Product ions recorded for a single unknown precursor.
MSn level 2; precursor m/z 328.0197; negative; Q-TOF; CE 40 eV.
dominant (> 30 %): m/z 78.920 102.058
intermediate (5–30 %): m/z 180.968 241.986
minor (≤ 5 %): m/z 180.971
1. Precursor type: [M-H]-
2. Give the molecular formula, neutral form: C13H16BrNO4
3. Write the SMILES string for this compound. COCCC(=O)NC(CC(=O)O)c1ccc(Br)cc1
4. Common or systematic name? 3-(4-bromophenyl)-3-(3-methoxypropanamido)propanoic acid
